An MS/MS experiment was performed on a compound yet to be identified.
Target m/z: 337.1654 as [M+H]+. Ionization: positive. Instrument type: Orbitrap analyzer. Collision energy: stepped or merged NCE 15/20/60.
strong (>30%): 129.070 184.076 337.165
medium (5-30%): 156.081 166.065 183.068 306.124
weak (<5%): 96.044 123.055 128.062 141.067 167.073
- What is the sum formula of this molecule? C19H20N4O2
- Structure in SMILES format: CCn1ccc(C(=O)N(C)Cc2cccnc2Oc2ccccc2)n1
- Compound: 1-ETHYL-N-METHYL-N-[(2-PHENOXYPYRIDIN-3-YL)METHYL]-1H-PYRAZOLE-3-CARBOXAMIDE
